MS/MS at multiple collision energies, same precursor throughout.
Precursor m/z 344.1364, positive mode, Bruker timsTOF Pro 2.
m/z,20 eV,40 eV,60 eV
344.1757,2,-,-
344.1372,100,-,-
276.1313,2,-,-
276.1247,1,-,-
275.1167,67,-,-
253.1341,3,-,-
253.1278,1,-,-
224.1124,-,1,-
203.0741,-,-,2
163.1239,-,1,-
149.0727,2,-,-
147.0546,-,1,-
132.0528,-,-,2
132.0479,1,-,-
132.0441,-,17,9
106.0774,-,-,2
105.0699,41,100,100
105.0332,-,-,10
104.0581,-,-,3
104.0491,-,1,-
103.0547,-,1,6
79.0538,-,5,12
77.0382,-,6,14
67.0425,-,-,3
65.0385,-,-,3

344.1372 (C19H19N3NaO2+) rules the low-energy spectrum, and 105.0699 (C8H9+) rules the high-energy one.
1. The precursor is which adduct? [M+Na]+
2. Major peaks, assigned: 275.1167 C16H16N2NaO+, 132.0441 C8H6NO+, 105.0699 C8H9+, 105.0332 C7H5O+, 79.0538 C6H7+, 77.0382 C6H5+
3. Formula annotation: C19H19N3O2
4. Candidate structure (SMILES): Cc1ccc(CNC(=O)c2ccccc2NCc2ccon2)cc1
